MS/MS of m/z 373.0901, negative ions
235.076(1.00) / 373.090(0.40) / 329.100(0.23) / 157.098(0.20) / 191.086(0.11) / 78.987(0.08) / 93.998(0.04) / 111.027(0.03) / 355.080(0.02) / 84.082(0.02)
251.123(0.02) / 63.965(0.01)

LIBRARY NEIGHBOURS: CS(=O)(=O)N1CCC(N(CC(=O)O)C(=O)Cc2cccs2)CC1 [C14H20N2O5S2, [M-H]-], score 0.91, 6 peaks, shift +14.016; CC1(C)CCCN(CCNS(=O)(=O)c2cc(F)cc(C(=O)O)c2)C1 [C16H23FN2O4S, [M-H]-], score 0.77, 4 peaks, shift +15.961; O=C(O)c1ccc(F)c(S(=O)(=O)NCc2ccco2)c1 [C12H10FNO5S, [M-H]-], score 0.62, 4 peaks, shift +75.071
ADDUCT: [M-H]-
NEUTRAL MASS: 374.0970
FORMULA: C15H22N2O5S2
PRECURSOR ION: C15H21N2O5S2-
FRAGMENTS: 329.100 C14H21N2O3S2-, 235.076 C8H15N2O4S-, 157.098 C7H13N2O2-
NEUTRAL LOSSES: CO2 (carbon dioxide) to 329.100
NAME: 2-[N-(1-methanesulfonylpiperidin-4-yl)-2-(thiophen-2-yl)propanamido]acetic acid
SMILES: CC(C(=O)N(CC(=O)O)C1CCN(S(C)(=O)=O)CC1)c1cccs1
INSTRUMENT: Bruker timsTOF Pro 2
COLLISION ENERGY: stepped 20/40/60 eV
CCS: 185.6
